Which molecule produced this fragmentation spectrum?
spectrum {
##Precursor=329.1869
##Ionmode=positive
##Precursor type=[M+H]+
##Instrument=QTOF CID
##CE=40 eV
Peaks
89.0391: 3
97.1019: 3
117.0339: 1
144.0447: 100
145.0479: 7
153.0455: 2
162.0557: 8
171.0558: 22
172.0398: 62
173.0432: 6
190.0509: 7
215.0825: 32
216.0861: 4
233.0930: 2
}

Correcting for [M+H]+, the parent compound comes out at 329.1869 - 1.0073 = 328.1796 Da.
Mass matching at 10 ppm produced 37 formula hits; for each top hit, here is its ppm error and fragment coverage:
C19H24N2O3 +2.8 ppm, 93%
C9H22F2N8O3 +4.1 ppm, 50%
C14H25ClN6O +5.4 ppm, 43%
Chosen: C19H24N2O3. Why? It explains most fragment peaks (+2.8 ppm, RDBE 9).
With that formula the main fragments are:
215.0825 C12H11N2O2+, loss of C7H14O
172.0398 C10H6NO2+, loss of C9H19NO
171.0558 C10H7N2O+, loss of C9H18O2
144.0447 C9H6NO+, loss of C10H19NO2
97.1019 C7H13+, loss of C12H12N2O3
Pieces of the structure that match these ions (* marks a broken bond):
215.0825 *CCNC(=O)c1cc2ccccc2c(=O)[nH]1
172.0398 *C(=O)c1cc2ccccc2c(=O)[nH]1
144.0447 *c1cc2ccccc2c(=O)[nH]1
97.1019 *C1CCCCC1C
Output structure CC1CCCCC1OCCNC(=O)c1cc2ccccc2c(=O)[nH]1, formula C19H24N2O3.
